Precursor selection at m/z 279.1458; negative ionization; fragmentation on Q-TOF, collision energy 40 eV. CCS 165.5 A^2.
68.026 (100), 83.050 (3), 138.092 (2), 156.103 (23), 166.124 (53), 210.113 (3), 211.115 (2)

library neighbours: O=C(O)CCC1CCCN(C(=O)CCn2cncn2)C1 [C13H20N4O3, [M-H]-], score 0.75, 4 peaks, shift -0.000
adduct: [M-H]-
candidate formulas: C8H21ClN8O (+1.4 ppm), C13H20N4O3 (-1.7 ppm), C11H25N2O4P (-7.6 ppm); 13 CHNOPSFCl formulas within 10 ppm
formula: C13H20N4O3
fragments: 166.124 C10H16NO-; 156.103 C8H14NO2-; 68.026 C2H2N3-
smiles: O=C(O)CCC1CCCCN1C(=O)CCn1cncn1
